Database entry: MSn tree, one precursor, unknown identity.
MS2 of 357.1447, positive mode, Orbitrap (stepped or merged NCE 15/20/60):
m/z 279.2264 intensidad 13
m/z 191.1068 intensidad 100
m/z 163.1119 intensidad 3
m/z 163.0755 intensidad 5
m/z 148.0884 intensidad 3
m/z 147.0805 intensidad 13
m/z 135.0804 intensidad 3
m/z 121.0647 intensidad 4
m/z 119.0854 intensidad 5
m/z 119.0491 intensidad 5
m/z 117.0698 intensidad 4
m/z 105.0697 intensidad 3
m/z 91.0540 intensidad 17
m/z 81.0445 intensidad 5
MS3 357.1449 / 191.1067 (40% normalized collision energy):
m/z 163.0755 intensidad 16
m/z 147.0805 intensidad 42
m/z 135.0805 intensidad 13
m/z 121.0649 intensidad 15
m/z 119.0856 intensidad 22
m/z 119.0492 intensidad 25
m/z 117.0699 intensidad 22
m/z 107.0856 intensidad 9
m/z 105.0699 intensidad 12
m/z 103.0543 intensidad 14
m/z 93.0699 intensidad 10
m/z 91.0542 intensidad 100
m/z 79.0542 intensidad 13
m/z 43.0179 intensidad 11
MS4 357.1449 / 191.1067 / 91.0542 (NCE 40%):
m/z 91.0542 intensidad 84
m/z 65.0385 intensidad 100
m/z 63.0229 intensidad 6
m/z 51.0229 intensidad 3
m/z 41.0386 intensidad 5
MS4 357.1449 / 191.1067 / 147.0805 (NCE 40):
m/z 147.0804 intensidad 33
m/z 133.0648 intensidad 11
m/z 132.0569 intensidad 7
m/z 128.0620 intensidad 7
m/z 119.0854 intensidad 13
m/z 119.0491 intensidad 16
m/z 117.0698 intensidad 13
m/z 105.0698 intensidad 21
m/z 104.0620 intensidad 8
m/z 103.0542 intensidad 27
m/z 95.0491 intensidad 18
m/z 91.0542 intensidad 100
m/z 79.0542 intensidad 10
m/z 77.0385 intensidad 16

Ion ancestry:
C19H21N2O5+, minus C7H6N2O3 gives C12H15O2+, minus C5H8O2 gives C7H7+
C19H21N2O5+, minus C7H6N2O3 gives C12H15O2+, minus C2H4O gives C10H11O+
1. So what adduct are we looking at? [M+H]+
2. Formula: C19H20N2O5
3. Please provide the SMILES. O(CC)c1cc2c(cc1CNC(=O)c1cccc(C(=O)O)n1)OC(C)C2
